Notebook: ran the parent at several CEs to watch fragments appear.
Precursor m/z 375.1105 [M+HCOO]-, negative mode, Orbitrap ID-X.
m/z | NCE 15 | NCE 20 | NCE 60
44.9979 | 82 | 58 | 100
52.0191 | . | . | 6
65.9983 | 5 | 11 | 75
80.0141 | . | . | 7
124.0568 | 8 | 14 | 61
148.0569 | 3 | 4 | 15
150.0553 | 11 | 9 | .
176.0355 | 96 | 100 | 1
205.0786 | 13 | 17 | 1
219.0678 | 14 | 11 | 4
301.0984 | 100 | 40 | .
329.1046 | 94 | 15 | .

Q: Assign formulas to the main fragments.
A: 329.1046 C16H14FN4O3-; 124.0568 C7H7FN-
Q: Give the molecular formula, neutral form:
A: C16H15FN4O3
Q: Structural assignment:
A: Cc1c(F)cccc1NC(=O)c1cn(CC(O)c2ccco2)nn1
